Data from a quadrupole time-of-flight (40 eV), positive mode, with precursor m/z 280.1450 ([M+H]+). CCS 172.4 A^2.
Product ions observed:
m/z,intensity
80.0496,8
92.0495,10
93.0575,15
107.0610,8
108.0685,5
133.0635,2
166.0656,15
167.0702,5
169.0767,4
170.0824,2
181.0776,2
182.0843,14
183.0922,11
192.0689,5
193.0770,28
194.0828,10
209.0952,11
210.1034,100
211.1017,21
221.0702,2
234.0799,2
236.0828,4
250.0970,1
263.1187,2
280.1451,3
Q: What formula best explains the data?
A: C17H17N3O
Q: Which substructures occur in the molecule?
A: amide, benzene ring, pyrazole
Q: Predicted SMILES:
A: CCCC(=O)Nc1ccc(-n2ncc3ccccc32)cc1
